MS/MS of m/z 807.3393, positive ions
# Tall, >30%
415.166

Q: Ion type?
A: [2M+Na]+
Q: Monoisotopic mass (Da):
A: 392.1748
Q: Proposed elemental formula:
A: C20H25FN2O5
Q: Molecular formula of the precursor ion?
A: C40H50F2N4NaO10+
Q: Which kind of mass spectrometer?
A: Bruker timsTOF Pro 2
Q: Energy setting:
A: 20 eV
Q: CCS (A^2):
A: 275.2
